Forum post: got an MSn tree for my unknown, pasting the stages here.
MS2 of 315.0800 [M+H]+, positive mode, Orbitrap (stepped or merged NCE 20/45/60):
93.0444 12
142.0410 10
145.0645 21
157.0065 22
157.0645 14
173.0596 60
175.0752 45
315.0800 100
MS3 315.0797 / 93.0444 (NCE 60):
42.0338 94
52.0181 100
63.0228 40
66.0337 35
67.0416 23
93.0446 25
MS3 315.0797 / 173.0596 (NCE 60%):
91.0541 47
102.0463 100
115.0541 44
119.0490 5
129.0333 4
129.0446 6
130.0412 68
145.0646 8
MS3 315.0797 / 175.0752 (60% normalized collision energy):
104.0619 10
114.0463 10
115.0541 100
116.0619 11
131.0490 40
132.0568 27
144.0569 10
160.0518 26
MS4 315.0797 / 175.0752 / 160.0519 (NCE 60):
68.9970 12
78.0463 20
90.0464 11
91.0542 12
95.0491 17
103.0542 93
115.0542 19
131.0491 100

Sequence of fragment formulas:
C16H15N2O3S+, minus C11H10O3S gives C5H5N2+
Question: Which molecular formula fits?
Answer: C16H14N2O3S
Question: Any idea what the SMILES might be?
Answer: COc1ccc(S(=O)(=O)Nc2ccncc2)c2ccccc12
